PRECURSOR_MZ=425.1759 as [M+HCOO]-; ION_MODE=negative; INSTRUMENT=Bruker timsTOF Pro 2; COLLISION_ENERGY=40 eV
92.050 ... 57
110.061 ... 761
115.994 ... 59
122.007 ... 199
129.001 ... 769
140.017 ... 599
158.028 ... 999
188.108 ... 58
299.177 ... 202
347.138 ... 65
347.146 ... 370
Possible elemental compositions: C19H28N2O4S (+1.9 ppm), C17H33O5PS (-2.5 ppm), C24H25FO3 (-2.8 ppm); 79 CHNOPSFCl formulas within 10 ppm. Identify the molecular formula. C19H28N2O4S. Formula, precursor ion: C20H29N2O6S-. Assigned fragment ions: 347.146 C18H23N2O3S-; 299.177 C18H23N2O2-; 188.108 C12H14NO-; 158.028 C6H8NO2S-; 140.017 C6H6NOS-; 129.001 C5H5O2S-; 115.994 C4H4O2S-; 110.061 C6H8NO-. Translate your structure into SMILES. CCC(CCc1ccccc1)NC(=O)N1CC2C(OC)CS(=O)(=O)C2C1.
